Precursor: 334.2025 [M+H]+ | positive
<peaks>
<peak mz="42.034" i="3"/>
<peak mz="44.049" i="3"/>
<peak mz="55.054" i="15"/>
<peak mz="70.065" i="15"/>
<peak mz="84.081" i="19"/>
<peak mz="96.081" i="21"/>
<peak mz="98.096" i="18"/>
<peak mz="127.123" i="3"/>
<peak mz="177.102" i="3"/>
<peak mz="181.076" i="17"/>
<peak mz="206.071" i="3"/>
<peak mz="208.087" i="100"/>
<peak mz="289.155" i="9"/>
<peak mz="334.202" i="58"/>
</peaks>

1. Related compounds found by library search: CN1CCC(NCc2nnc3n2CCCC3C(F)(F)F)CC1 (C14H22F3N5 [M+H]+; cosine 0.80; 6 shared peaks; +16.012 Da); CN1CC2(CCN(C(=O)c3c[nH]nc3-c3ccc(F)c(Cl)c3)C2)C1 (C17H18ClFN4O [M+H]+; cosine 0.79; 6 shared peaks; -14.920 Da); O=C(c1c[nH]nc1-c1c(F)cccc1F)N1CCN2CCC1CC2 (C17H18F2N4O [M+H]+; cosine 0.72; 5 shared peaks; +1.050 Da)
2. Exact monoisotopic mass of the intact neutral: 333.1953
3. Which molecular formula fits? C20H23N5
4. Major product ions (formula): 208.087 C13H10N3+; 96.081 C6H10N+; 84.081 C5H10N+
5. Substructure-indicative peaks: 70.065 = pyrrolinium (proline/pyrrolidine immonium)
6. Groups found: tertiary amine, benzene ring, pyridine, pyrrolidine, pyrimidine
7. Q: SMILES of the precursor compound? CN1CCC(CN(C)c2nc(-c3cccnc3)nc3ccccc23)C1
8. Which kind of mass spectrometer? Orbitrap ID-X
9. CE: merged NCE 15/20/30/60
